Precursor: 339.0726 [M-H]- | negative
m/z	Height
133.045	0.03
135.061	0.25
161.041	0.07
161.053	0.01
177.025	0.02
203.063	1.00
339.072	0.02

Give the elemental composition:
C17H13FN4OS
Resolved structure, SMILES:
O=C(Nc1nnc(-c2ccccn2)s1)C1CC1c1ccc(F)cc1
MS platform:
Bruker timsTOF Pro 2
CE:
40 eV
Collision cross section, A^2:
186.2
